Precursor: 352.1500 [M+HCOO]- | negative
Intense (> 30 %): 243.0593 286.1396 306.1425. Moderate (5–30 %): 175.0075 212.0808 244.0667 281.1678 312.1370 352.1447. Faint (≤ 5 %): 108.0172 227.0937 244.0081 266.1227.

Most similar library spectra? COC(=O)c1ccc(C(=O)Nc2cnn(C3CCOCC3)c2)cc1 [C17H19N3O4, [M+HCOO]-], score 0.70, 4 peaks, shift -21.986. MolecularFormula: C13H20F3N3O2. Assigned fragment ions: 306.1425 C13H19F3N3O2-. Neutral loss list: CH2O2 (formic acid from the adduct) to 306.1425. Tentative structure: C1(C(F)(F)F)CCCC(NC(=O)NC2CCN(C)C2=O)C1. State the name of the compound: 3-(1-methyl-2-oxopyrrolidin-3-yl)-1-[3-(trifluoromethyl)cyclohexyl]urea. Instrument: Bruker timsTOF Pro 2. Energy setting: 20/40/60 eV combined. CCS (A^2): 189.4.
